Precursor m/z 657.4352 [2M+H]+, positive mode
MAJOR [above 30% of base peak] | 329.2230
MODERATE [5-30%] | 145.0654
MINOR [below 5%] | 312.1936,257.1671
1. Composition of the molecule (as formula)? C20H28N2O2
2. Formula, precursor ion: C40H57N4O4+
3. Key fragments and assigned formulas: 329.2230 C20H29N2O2+; 257.1671 C16H21N2O+; 145.0654 C10H9O+
4. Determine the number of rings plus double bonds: 8
5. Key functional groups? amide, primary amine, benzene ring, piperidine
6. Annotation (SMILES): NC1CCOC(C2CCN(C(=O)c3ccc4c(c3)CCC4)CC2)C1
7. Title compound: 2-[1-(2,3-dihydro-1H-indene-5-carbonyl)piperidin-4-yl]oxan-4-amine
8. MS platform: Bruker timsTOF Pro 2
9. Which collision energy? stepped 20/40/60 eV
10. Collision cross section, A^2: 266.6
